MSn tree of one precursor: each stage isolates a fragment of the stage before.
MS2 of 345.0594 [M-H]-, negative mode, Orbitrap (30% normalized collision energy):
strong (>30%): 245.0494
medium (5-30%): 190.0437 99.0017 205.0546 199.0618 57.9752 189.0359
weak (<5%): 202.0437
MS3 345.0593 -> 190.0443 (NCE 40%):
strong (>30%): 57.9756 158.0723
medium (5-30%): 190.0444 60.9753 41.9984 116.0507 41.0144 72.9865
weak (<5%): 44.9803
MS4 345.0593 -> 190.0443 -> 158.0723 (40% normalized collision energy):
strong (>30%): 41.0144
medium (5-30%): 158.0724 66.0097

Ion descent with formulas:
C14H13N6OS2- -(C5H5N3OS)-> C9H8N3S- -(S)-> C9H8N3-
What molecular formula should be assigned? C14H14N6OS2. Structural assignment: Cc1ccc(-c2nnc(SCC(=O)Nc3nccs3)n2N)cc1.
